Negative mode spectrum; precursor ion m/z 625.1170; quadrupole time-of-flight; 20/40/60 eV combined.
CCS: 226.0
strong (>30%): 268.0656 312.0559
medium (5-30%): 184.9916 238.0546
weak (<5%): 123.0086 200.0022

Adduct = [2M-H]-
Formula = C13H15NO6S
Smiles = CC1CN(S(=O)(=O)c2cccc3c2OCO3)CC1C(=O)O
